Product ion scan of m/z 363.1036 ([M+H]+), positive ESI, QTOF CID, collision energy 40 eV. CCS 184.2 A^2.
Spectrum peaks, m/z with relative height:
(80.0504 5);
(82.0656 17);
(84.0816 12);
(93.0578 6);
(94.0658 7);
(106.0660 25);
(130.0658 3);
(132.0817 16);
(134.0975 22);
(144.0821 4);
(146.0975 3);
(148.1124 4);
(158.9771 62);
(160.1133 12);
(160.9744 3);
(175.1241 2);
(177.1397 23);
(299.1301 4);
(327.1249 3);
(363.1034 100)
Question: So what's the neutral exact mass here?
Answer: 362.0953
Question: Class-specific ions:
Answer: 84.0816 = tetrahydropyridinium (piperidine type)
Question: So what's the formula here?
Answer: C19H20Cl2N2O
Question: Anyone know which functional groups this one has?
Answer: amide; benzene ring; pyridine; piperidine; aryl chloride
Question: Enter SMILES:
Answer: O=C(Cc1c(Cl)cccc1Cl)N1CCC(Cc2ccncc2)CC1
Question: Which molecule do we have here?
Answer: 2-(2,6-dichlorophenyl)-1-{4-[(pyridin-4-yl)methyl]piperidin-1-yl}ethan-1-one
